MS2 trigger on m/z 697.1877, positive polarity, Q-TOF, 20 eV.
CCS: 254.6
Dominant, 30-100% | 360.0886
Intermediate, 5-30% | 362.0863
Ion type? [2M+Na]+. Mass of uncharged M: 337.0984. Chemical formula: C16H19NO5S. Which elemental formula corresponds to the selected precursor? C32H38N2NaO10S2+. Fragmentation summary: 360.0886 C16H19NNaO5S+.
